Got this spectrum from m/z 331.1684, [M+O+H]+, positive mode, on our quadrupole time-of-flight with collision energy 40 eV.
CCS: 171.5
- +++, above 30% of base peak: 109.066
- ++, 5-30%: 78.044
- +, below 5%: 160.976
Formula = C15H26N2O3S
Fragments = 109.066 C7H9O+
Groups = tertiary amine; sulfonamide; piperidine; furan
Smiles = CCc1ccc(CN2CCCC(CN(C)S(C)(=O)=O)C2)o1
